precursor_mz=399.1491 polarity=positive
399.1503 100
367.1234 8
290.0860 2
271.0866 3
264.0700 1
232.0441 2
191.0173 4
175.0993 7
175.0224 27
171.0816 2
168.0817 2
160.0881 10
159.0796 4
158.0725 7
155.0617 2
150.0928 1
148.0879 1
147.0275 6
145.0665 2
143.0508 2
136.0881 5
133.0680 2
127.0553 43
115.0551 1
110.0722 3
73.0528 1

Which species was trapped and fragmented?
[M+H]+
Possible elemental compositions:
C20H22N4O3S (+1.4 ppm), C15H26O12 (-1.5 ppm), C9H23Cl2F3N10 (-4.5 ppm), C10H25F3N6O3S2 (+9.2 ppm); 144 CHNOPSFCl formulas within 10 ppm
Empirical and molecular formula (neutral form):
C20H22N4O3S
What's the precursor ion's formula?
C20H23N4O3S+
Inferred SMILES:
COC1CC(c2nc(C3CC3)n[nH]2)N(S(=O)(=O)c2cccc3ccccc23)C1
Identify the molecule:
3-cyclopropyl-5-[(2S,4R)-4-methoxy-1-(naphthalene-1-sulfonyl)pyrrolidin-2-yl]-1H-1,2,4-triazole
Instrument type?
Bruker timsTOF Pro 2
Energy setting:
stepped 20/40/60 eV
Collision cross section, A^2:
189.6
